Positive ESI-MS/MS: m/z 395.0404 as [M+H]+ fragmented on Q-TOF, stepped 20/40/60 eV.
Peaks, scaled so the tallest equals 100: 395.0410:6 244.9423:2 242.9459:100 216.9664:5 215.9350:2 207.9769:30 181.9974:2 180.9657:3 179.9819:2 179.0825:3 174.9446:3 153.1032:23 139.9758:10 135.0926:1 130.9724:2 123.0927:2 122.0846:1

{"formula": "C16H15ClN4O2S2", "groups": "amide; thiophene; pyrazole; thiazole; aryl chloride", "smiles": "Cn1nccc1C1OCCC1C(=O)Nc1nc(-c2ccc(Cl)s2)cs1"}
